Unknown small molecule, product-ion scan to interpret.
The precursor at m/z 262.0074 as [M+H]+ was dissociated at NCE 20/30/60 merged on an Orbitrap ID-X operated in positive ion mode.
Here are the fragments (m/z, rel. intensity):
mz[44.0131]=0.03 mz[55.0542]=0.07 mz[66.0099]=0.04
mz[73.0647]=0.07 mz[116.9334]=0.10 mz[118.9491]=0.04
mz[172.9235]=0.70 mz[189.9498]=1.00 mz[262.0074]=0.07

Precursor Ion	C9H13BrNO3+
Fragments	189.9498 C5H5BrNO2+, 172.9235 C5H2BrO2+, 116.9334 C3H2Br+
Formula	C9H12BrNO3
Rdbe	4
Smiles	CC(C)(CO)NC(=O)c1ccc(Br)o1
